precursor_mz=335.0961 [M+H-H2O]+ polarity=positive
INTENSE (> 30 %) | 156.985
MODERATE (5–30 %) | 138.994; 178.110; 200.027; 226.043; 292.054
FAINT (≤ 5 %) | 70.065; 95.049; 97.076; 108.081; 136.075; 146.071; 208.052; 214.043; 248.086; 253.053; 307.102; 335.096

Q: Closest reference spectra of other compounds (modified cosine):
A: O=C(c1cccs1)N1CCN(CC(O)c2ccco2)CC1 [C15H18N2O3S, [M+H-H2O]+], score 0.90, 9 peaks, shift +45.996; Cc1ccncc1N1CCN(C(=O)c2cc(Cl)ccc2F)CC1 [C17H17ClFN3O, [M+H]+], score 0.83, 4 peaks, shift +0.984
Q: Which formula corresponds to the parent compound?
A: C17H18ClFN2O3
Q: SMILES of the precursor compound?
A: O=C(c1c(F)cccc1Cl)N1CCN(CC(O)c2ccco2)CC1
Q: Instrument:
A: Orbitrap ID-X
Q: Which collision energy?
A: NCE 45
